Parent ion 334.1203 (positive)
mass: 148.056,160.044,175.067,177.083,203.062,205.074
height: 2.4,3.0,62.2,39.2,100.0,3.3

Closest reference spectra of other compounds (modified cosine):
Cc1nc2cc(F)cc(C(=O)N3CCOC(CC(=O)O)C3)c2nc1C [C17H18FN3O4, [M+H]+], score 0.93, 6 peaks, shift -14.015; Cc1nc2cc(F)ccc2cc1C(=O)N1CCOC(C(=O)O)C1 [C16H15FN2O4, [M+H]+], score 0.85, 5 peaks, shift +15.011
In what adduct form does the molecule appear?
[M+H]+
Give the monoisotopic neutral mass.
333.1125
Candidate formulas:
C9H16FN9O2S (-0.4 ppm), C16H16FN3O4 (+1.6 ppm), C13H20ClF4NO2 (+3.5 ppm), C14H21F2N3S2 (-4.4 ppm), C7H15F4N9S (+6.9 ppm); 68 CHNOPSFCl formulas within 10 ppm
Which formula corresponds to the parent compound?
C16H16FN3O4
Product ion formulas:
203.062 C11H8FN2O+, 177.083 C10H10FN2+, 175.067 C10H8FN2+
Annotated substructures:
carboxylic acid; amide; benzene ring; morpholine; aryl fluoride
Annotated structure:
Cc1nc2cc(F)cc(C(=O)N3CCOC(C(=O)O)C3)c2nc1C
Identify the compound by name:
4-(7-fluoro-2,3-dimethylquinoxaline-5-carbonyl)morpholine-2-carboxylic acid
Which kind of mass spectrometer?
Bruker timsTOF Pro 2
Collision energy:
40 eV
Collision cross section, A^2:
169.5
